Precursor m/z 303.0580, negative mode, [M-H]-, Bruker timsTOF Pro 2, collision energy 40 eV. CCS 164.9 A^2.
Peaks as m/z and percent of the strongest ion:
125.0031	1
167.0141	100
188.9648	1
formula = C12H17ClN2O3S
smiles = CCN(CC)S(=O)(=O)c1cc(NC(C)=O)ccc1Cl
